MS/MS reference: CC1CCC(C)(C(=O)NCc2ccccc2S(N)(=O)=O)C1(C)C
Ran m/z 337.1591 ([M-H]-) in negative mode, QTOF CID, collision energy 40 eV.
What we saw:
**above 30% of base peak** 337.162 [C17H25N2O3S-] 79.982 [H2NO2S-]
**5-30%** 168.141 [C10H18NO-] 168.014 [C7H6NO2S-] 156.014 [C6H6NO2S-] 141.003 [C6H5O2S-] 185.040 92.051 [C6H6N-] 61.971 [NOS-]
Ion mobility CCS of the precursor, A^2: 180.2
